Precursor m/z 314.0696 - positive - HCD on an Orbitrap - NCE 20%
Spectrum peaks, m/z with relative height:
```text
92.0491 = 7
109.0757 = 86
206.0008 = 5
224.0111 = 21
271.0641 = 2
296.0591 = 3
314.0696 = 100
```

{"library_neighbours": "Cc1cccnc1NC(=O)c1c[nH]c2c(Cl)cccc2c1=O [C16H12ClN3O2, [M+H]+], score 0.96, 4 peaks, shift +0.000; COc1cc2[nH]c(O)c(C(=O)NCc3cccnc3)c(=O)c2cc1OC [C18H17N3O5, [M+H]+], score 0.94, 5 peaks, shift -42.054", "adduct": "[M+H]+", "formula": "C16H12ClN3O2", "precursor_ion": "C16H13ClN3O2+", "groups": "amide; benzene ring; pyridine; aryl chloride", "smiles": "O=C(NCc1cccnc1)c1c[nH]c2ccc(Cl)cc2c1=O"}
